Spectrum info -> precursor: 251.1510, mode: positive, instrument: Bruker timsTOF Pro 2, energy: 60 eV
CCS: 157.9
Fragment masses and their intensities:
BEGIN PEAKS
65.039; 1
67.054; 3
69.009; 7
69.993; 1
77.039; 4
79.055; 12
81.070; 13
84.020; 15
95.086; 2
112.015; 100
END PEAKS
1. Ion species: [M+H]+
2. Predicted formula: C12H18N4O2
3. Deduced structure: O=C(c1nc(=O)[nH][nH]1)N1CCC2(CCCCC2)C1
4. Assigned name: 5-{2-azaspiro[4.5]decane-2-carbonyl}-2,3-dihydro-1H-1,2,4-triazol-3-one
